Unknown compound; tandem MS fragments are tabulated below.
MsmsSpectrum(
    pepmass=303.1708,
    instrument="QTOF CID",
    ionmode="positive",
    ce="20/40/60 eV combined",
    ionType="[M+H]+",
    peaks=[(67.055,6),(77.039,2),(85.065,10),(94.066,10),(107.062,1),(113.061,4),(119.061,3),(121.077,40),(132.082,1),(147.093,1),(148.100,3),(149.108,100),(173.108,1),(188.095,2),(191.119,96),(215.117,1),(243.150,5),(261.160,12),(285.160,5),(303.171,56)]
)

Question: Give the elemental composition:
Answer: C17H22N2O3
Question: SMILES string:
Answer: CC(=O)N1CCCN(C(=O)C2CCCOC2)c2ccccc21
